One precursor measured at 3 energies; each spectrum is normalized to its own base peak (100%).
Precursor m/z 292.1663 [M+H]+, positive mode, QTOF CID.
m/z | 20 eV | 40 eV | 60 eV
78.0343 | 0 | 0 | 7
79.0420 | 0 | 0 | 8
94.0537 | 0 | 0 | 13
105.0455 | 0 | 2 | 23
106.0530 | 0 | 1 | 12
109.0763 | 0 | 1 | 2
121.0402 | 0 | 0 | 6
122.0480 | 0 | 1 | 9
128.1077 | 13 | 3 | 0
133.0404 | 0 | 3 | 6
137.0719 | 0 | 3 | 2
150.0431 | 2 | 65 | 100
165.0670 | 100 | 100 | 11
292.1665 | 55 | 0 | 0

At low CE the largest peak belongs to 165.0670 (C8H9N2O2+); by high CE, 150.0431 (C7H6N2O2+) is largest.
1. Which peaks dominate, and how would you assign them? 165.0670 C8H9N2O2+, 150.0431 C7H6N2O2+, 128.1077 C7H14NO+, 106.0530 C6H6N2+, 105.0455 C6H5N2+, 94.0537 C5H6N2+
2. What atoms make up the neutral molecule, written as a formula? C15H21N3O3
3. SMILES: COc1ncc(C)cc1NC(=O)N1CCOC2CCCC21
